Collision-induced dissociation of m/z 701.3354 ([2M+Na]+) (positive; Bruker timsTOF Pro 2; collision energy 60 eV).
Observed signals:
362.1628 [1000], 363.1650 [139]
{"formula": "C15H25N5O2S"}
